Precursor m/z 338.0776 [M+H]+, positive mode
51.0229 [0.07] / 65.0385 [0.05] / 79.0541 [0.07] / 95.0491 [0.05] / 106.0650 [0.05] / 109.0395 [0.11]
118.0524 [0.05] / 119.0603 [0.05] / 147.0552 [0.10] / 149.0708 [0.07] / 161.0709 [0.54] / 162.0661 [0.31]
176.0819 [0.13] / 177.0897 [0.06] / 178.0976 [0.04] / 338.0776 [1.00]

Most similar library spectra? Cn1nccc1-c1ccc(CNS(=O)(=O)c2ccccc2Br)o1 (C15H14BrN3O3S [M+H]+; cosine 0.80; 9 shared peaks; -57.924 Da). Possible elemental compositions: C10H17ClN5O4P (-1.0 ppm), C7H15ClF3N7OS (+1.1 ppm), C12H14F3N3O3S (-1.4 ppm), C8H18Cl2FN5O4 (-4.9 ppm); 44 CHNOPSFCl formulas within 5 ppm. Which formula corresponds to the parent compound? C12H14F3N3O3S. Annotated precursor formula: C12H15F3N3O3S+. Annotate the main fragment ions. 177.0897 C9H11N3O+; 176.0819 C9H10N3O+; 162.0661 C8H8N3O+; 161.0709 C9H9N2O+; 149.0708 C8H9N2O+; 147.0552 C8H7N2O+; 118.0524 C7H6N2+; 51.0229 C4H3+. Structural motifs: sulfonamide, furan, pyrazole, trifluoromethyl. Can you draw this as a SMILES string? Cn1nccc1-c1ccc(CNS(=O)(=O)CCC(F)(F)F)o1. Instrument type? Orbitrap ID-X, MSn scans merged into one pseudo-MS2. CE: stepped or merged NCE 20/40/45/60.
